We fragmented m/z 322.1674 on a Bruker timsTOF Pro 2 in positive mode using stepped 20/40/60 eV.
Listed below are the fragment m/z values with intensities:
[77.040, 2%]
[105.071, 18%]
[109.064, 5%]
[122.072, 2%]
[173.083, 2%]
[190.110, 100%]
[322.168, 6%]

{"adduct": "[M+H]+", "neutral_mass": "321.1590", "precursor_ion": "C18H20N5O+", "fragments": "190.110 C9H12N5+, 105.071 C8H9+", "diagnostic_ions": "77.040 = phenyl", "formula": "C18H19N5O", "rdbe": "12", "groups": "amide; benzene ring; pyrazole", "smiles": "Cc1cccc(CC(=O)Nc2cc(C)nn2-c2ccc(C)nn2)c1"}
